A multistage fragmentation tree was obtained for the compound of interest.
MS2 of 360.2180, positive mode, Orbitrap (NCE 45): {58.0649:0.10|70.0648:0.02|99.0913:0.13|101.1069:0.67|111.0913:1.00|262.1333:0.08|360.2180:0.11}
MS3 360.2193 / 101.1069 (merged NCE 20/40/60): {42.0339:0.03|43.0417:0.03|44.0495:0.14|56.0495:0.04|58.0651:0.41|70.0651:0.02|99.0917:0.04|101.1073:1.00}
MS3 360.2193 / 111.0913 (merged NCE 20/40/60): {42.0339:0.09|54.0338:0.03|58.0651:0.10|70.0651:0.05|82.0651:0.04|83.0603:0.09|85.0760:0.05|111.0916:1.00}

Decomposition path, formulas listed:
C22H26N5+, minus C17H13N3 gives C5H13N2+
C22H26N5+, minus C16H15N3 gives C6H11N2+
{"adduct": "[M+H]+", "formula": "C22H25N5", "smiles": "CN1CCN(C=Nc2nc3c(c(-c4ccccc4)c2C#N)CCCC3)CC1"}
